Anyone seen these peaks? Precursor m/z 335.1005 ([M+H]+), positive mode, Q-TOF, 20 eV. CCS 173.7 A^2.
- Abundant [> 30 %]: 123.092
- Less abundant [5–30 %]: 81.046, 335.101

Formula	C15H18N4OS2
Precursor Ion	C15H19N4OS2+
Smiles	CCn1c(SCc2ccn(C(C)C)n2)nc2ccsc2c1=O
Name	3-ethyl-2-({[1-(propan-2-yl)-1H-pyrazol-3-yl]methyl}sulfanyl)-3H,4H-thieno[3,2-d]pyrimidin-4-one
